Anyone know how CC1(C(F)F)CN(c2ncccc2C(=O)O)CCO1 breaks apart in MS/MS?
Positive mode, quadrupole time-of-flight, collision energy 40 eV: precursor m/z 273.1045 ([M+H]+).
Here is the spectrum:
147.056	100
215.082	71
171.056	53
78.035	37
185.072	37
106.029	28
119.061	23
205.078	22
191.062	22
169.077	18
173.035	17
161.072	15
